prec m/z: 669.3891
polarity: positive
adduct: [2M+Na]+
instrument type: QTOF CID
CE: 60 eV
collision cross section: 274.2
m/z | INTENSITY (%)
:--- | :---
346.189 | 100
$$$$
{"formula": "C20H25N3O", "fragments": "346.189 C20H25N3NaO+"}
